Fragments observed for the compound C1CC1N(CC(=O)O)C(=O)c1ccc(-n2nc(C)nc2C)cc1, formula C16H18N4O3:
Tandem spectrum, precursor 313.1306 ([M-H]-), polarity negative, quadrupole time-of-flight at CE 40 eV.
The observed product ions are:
96.0564[0.17] (C4H6N3-)
145.0360[0.03]
172.0876[1.00] (C10H10N3-)
184.0528[0.03] (C10H6N3O-)
196.0576[0.03]
197.0814[0.03]
226.1048[0.03]
242.1322[0.03]
267.1187[0.04]
267.1264[0.09] (C15H15N4O-)
Collision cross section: 190.4
